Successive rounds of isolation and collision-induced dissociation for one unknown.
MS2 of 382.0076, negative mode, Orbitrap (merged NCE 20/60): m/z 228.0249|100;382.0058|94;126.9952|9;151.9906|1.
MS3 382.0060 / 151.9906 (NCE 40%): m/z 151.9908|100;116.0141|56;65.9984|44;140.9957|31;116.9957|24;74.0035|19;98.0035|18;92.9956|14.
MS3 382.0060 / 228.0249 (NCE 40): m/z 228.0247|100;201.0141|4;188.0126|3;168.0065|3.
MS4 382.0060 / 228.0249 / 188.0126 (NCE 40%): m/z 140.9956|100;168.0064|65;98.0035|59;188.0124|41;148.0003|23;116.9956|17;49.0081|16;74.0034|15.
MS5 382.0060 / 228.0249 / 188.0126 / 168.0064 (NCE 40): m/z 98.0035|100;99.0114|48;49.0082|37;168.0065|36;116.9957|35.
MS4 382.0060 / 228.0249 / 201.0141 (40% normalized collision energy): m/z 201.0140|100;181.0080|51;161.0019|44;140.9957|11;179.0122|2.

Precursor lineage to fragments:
C15H7ClF6NO2-, minus C8H4F6O gives C7H3ClNO-
C15H7ClF6NO2-, minus C7H3ClO2 gives C8H4F6N-, minus F2H2 gives C8H2F4N-, minus FH gives C8HF3N-
C15H7ClF6NO2-, minus C7H3ClO2 gives C8H4F6N-, minus CHN gives C7H3F6-
ADDUCT: [M-H]-
FORMULA: C15H8ClF6NO2
CLASS: Anilides
SMILES: O=C(Nc1cc(C(F)(F)F)cc(C(F)(F)F)c1)c1cc(Cl)ccc1O
